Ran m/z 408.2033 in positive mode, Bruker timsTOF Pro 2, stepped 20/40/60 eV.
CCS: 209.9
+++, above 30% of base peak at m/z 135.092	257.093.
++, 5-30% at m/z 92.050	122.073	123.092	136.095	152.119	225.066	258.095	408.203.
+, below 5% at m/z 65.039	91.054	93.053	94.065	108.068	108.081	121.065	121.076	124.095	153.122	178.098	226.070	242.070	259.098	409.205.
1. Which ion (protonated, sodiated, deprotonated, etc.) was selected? [M+H]+
2. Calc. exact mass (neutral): 407.1957
3. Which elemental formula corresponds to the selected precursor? C22H26N5O3+
4. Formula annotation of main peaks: 257.093 C14H13N2O3+, 225.066 C13H9N2O2+, 152.119 C8H14N3+, 135.092 C8H11N2+, 123.092 C7H11N2+, 122.073 C6H8N3+, 92.050 C6H6N+, 91.054 C7H7+
5. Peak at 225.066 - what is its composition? C13H9N2O2+
6. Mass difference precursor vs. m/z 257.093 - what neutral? C8H13N3
7. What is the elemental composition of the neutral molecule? C22H25N5O3
8. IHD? 13
9. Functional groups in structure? methoxy, urea, benzene ring, pyridine
10. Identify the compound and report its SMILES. COc1cc(C)ccc1Oc1ccc(NC(=O)NCc2cccnc2N(C)C)cn1
